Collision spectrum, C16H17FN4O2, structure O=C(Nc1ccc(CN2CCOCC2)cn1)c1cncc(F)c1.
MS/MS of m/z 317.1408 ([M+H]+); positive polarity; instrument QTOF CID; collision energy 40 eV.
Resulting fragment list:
strong (>30%): 96.025 124.020
medium (5-30%): 108.045 230.074
weak (<5%): 76.019
